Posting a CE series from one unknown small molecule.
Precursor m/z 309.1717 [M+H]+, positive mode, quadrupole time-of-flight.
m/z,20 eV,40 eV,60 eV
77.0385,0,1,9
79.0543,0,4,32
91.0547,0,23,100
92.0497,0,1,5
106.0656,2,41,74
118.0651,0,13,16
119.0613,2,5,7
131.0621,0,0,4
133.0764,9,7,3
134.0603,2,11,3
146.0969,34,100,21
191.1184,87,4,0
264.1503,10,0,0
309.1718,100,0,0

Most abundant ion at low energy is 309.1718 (C18H21N4O+); at high energy it is 91.0547 (C7H7+).
FORMULA	C18H20N4O
SMILES	C(CNC(C(N)=O)c1ccccc1)Cn1cnc2ccccc21
NAME	2-{[3-(1H-1,3-benzodiazol-1-yl)propyl]amino}-2-phenylacetamide
